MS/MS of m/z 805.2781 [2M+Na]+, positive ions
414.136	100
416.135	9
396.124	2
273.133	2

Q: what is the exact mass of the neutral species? 391.1453. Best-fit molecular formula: C20H25NO5S. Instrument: Bruker timsTOF Pro 2. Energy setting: 60 eV. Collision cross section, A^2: 271.3.
